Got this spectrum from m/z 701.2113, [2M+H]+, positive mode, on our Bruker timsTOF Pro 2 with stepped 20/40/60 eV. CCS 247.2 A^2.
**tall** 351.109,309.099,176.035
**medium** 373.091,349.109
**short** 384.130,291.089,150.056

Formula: C18H14N4O4
Smiles: Cc1nc(-c2cccc(NC(=O)c3cccc4c3oc(=O)n4C)c2)no1
Name: 3-methyl-N-[3-(5-methyl-1,2,4-oxadiazol-3-yl)phenyl]-2-oxo-2,3-dihydro-1,3-benzoxazole-7-carboxamide
